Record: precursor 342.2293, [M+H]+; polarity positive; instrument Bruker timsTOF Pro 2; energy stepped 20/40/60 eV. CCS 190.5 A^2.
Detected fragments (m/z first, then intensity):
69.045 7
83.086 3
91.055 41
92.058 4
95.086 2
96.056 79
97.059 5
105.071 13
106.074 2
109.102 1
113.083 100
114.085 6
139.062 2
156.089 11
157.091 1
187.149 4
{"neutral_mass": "341.2216", "precursor_ion": "C19H28N5O+", "fragments": "187.149 C14H19+, 156.089 C5H10N5O+, 113.083 C4H9N4+, 105.071 C8H9+, 96.056 C4H6N3+, 91.055 C7H7+, 83.086 C6H11+", "diagnostic_ions": "91.055 = benzyl/tropylium", "formula": "C19H27N5O", "rdbe": "9", "groups": "urea, benzene ring", "smiles": "Cn1cnc(CNC(=O)NC(CC2CCCCC2)c2ccccc2)n1"}
